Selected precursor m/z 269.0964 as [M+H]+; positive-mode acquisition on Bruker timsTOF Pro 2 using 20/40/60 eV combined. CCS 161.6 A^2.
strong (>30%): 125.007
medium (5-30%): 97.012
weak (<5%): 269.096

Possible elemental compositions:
C11H21ClO3S (-3.2 ppm), C12H16N2O3S (+3.6 ppm), C12H16F4S (-6.6 ppm), C11H19Cl2FN2 (-6.7 ppm), C13H9FN6 (+6.9 ppm); 29 CHNOPSFCl formulas within 10 ppm
What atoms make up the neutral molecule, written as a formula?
C12H16N2O3S
MS2 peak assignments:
125.007 C6H5OS+, 97.012 C5H5S+
What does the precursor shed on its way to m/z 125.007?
C6H12N2O2
Translate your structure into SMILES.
Cc1cscc1C(=O)N1CCN(C(=O)CO)CC1
